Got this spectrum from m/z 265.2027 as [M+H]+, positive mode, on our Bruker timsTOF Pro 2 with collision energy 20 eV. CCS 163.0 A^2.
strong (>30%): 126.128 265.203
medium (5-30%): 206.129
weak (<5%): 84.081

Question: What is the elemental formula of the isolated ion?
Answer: C14H25N4O+
Question: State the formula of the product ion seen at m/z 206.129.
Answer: C11H16N3O+
Question: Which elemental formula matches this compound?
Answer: C14H24N4O
Question: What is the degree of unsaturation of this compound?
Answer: 5
Question: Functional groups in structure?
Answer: tertiary amine; piperidine; pyrimidine
Question: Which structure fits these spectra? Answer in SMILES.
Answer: n1cnc(OCC)cc1NC1CCN(C(C)C)CC1
